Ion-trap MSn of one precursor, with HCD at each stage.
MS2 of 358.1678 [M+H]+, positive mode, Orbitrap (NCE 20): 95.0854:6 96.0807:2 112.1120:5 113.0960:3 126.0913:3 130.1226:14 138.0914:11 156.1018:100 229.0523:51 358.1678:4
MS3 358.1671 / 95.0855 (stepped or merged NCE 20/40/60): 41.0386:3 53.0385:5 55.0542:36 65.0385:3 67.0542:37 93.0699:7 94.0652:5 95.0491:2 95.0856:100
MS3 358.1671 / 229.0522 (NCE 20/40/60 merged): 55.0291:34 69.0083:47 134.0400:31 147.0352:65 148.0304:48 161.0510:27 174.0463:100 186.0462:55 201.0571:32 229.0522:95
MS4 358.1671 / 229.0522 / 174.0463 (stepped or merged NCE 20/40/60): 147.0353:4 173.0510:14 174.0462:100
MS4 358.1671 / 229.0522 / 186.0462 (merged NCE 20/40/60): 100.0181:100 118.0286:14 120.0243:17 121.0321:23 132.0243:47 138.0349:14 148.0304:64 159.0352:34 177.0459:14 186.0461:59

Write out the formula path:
C18H21FN5O2+, minus C11H10FN5O2 gives C7H11+
C18H21FN5O2+, minus C7H15NO gives C11H6FN4O+, minus C2HNO gives C9H5FN3+
C18H21FN5O2+, minus C7H15NO gives C11H6FN4O+, minus CHNO gives C10H5FN3+
formula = C18H20FN5O2
smiles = N#Cc1c(F)cccc1-n1ccc(NC(=O)N2CCC(CCO)CC2)n1
